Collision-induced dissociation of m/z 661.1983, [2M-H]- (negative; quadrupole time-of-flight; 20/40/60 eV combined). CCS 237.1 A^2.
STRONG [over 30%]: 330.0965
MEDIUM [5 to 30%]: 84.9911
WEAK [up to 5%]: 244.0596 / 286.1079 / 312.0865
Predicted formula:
C15H16F3NO4
Predicted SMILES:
O=C(O)CCCNC(=O)C1CC1c1ccccc1OC(F)(F)F
What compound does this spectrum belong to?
4-({2-[2-(trifluoromethoxy)phenyl]cyclopropyl}formamido)butanoic acid
